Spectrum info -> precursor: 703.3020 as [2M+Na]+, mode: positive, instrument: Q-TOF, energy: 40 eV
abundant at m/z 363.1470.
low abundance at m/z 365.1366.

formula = C17H25ClN2O3
